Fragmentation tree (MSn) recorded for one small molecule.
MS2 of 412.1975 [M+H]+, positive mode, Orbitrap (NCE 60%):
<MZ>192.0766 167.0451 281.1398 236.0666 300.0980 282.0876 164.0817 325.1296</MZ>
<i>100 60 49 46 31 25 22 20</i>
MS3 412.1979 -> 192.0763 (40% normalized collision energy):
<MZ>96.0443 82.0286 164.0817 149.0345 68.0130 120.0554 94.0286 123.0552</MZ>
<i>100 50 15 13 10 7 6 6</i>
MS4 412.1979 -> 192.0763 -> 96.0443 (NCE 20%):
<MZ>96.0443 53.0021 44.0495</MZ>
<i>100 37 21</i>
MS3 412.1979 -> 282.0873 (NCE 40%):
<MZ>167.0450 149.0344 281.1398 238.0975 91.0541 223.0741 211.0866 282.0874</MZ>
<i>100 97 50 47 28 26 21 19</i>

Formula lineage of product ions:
C21H26N5O4+ -(C6H14N2O)-> C15H12N3O3+
Question: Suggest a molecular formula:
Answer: C21H25N5O4
Question: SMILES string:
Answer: Cc1ccc(-n2c(=O)[nH]c3c(C(=O)NCCN4CCOCC4)cn(C)c3c2=O)cc1
